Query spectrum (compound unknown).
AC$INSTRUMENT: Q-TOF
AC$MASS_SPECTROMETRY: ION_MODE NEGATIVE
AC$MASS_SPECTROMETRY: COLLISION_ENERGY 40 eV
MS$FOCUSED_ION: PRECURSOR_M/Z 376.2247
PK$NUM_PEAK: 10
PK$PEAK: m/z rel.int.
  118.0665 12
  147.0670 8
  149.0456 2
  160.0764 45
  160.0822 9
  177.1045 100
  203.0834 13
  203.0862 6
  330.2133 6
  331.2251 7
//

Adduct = [M+HCOO]-
Formula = C19H29N3O2
Smiles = CC(=O)Nc1ccc(CCNC(=O)NC2CC(C)CC(C)C2)cc1
